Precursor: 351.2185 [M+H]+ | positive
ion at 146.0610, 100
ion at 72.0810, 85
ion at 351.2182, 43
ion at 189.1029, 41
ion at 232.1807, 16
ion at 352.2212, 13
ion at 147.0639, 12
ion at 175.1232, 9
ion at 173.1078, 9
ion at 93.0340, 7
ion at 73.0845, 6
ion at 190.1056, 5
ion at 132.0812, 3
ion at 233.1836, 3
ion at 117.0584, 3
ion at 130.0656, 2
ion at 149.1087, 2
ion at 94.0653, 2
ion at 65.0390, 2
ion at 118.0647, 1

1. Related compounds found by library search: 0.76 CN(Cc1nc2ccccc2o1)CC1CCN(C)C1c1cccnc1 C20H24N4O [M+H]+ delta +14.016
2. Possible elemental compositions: C21H26N4O (+1.6 ppm), C11H24F2N10O (+2.7 ppm), C20H31ClN2O (-3.6 ppm), C14H23FN10 (+6.0 ppm); 28 CHNOPSFCl formulas within 10 ppm
3. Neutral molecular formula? C21H26N4O
4. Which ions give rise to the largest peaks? 232.1807 C14H22N3+, 189.1029 C11H13N2O+, 175.1232 C11H15N2+, 173.1078 C11H13N2+, 146.0610 C9H8NO+, 132.0812 C9H10N+, 117.0584 C8H7N+, 72.0810 C4H10N+
5. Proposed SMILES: CC(c1nc2ccccc2o1)N(C)CC1CCN(C)C1c1cccnc1
6. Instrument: Bruker timsTOF Pro 2
7. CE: 20/40/60 eV combined
8. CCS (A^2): 183.7
